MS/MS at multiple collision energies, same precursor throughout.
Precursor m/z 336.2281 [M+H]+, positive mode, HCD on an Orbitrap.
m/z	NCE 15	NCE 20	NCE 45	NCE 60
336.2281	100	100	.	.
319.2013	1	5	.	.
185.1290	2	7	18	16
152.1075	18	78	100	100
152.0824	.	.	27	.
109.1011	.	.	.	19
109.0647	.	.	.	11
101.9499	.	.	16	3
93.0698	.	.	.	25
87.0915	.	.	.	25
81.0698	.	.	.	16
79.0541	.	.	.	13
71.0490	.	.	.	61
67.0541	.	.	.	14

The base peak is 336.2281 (C18H30N3O3+) when the collision energy is low and 152.1075 (C9H14NO+) when it is high.
- Give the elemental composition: C18H29N3O3
- Propose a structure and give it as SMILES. O=C(CC1CC2CCC(C1)N2)N1CCN(C(=O)C2CCCO2)CC1
